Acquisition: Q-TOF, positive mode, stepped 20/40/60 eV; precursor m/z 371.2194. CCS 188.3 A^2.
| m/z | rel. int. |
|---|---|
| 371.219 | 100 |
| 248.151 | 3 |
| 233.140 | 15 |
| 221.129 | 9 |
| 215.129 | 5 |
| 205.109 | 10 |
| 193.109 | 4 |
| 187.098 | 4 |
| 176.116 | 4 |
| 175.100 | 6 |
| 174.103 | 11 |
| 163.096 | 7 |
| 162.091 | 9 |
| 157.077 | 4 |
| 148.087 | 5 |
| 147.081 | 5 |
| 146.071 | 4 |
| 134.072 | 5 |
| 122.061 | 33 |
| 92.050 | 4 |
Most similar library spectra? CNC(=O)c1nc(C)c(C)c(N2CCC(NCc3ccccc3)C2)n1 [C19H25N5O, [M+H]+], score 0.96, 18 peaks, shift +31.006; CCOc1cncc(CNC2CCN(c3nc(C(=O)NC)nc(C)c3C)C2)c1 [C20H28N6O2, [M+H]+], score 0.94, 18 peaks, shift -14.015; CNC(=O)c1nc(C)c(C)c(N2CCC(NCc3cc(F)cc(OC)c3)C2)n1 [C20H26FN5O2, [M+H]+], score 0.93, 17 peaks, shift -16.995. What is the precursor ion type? [M+H]+. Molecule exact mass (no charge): 370.2117. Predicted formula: C19H26N6O2. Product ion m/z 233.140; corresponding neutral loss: C7H10N2O. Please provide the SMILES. CNC(=O)c1nc(C)c(C)c(N2CCC(NCc3cncc(OC)c3)C2)n1.
